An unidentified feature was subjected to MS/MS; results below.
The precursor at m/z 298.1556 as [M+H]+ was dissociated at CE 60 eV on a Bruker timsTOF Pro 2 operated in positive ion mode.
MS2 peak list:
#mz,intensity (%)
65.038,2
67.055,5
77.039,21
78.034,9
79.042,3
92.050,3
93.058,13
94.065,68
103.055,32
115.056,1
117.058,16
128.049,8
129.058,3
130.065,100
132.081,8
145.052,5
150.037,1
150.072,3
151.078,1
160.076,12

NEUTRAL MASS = 297.1477
PRECURSOR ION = C17H20N3O2+
FRAGMENTS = 160.076 C10H10NO+, 132.081 C9H10N+, 130.065 C9H8N+, 117.058 C8H7N+, 94.065 C6H8N+, 93.058 C6H7N+, 78.034 C5H4N+, 77.039 C6H5+
DIAGNOSTIC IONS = 130.065 = indolylmethyl (quinolinium); 77.039 = phenyl
FORMULA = C17H19N3O2
RDBE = 10
GROUPS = amide, methoxy, benzene ring, indole
SMILES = COc1cccc2[nH]cc(CC(=O)NCCc3ccc[nH]3)c12
